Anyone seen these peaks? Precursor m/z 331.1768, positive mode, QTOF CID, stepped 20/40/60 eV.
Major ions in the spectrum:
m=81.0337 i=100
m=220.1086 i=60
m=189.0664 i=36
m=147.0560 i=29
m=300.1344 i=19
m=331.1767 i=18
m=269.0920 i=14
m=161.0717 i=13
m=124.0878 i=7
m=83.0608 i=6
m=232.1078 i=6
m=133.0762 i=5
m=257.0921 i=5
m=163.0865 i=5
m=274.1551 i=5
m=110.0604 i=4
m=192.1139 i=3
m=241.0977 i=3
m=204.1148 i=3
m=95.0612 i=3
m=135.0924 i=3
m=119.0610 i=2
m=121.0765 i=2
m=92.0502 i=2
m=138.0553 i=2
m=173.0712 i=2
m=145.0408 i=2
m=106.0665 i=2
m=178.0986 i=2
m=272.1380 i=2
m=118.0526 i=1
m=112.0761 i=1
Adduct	[M+H]+
Neutral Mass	330.1692
Precursor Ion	C17H23N4O3+
Fragments	300.1344 C16H18N3O3+; 220.1086 C11H14N3O2+; 189.0664 C10H9N2O2+; 147.0560 C8H7N2O+; 81.0337 C5H5O+
Neutral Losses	CH5N (methylamine) to 300.1344
Formula	C17H22N4O3
Rdbe	9
Groups	amide, lactam, furan, pyrazole
Smiles	C1(=O)CCC(C(=O)N(C)Cc2ccco2)C(c2ccnn2C)N1C
